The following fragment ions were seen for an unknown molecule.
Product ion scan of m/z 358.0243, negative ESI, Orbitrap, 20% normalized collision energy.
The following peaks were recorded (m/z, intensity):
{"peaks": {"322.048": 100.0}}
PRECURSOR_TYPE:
[M+Cl]-
What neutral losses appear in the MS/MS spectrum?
ClH (hydrogen chloride) to 322.048
What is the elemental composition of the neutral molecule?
C11H12F3N3O3S
Structure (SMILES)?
Cc1nc(C(=O)NC2CCS(=O)(=O)C2)cc(C(F)(F)F)n1
